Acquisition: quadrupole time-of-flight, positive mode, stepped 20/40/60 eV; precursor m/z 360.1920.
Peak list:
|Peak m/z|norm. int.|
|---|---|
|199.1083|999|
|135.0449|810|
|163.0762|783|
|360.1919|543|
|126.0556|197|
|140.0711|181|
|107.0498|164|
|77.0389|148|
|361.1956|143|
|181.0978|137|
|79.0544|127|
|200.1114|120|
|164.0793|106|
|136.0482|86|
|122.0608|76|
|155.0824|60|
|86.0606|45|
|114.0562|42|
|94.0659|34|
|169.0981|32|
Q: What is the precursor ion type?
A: [M+H]+
Q: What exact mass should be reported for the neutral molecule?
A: 359.1845
Q: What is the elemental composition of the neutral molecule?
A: C19H25N3O4
Q: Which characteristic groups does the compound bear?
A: amide; lactam; benzene ring
Q: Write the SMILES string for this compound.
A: CCOc1ccc(C(=O)N2CC(N3CC(C(=O)NC)CC3=O)C2)cc1C
